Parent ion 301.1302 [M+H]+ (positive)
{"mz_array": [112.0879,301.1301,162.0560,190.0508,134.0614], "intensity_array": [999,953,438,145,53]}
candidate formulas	C15H16N4O3 (+2.3 ppm), C14H20O7 (+6.7 ppm), C10H14F2N8O (-9.8 ppm); 37 CHNOPSFCl formulas within 10 ppm
formula	C15H16N4O3
fragments	190.0508 C10H8NO3+; 162.0560 C9H8NO2+; 112.0879 C5H10N3+
smiles	Cc1cc(NC(=O)CN2C(=O)COc3ccccc32)n(C)n1
instrument	Bruker timsTOF Pro 2
collision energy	20 eV
ccs	170.7
